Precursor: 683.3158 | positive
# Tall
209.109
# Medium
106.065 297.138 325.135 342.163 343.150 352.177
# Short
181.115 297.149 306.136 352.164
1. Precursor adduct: [2M+H]+
2. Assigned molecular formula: C19H20FN3O2
3. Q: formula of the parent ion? C38H41F2N6O4+
4. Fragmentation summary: 325.135 C19H18FN2O2+; 209.109 C11H14FN2O+; 106.065 C7H8N+
5. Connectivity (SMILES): CN(C(=O)C(N)c1ccccc1)C1CCN(c2ccccc2F)C1=O
6. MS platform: Bruker timsTOF Pro 2
7. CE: 40 eV
8. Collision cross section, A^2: 254.6
